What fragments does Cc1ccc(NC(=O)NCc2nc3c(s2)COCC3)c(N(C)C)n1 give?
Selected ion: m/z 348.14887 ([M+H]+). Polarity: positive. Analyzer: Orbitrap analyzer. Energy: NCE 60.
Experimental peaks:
108.06777 (68, C6H8N2+), 134.04710 (37), 134.07086 (166, C7H8N3+), 135.05488 (376, C7H7N2O+), 135.07866 (219, C7H9N3+), 137.09442 (38, C7H11N3+), 148.08649 (59, C8H10N3+), 150.10217 (80, C8H12N3+), 154.03170 (112, C7H8NOS+), 163.07357 (999, C8H9N3O+), 176.08171 (52, C9H10N3O+), 178.09713 (837, C9H12N3O+)
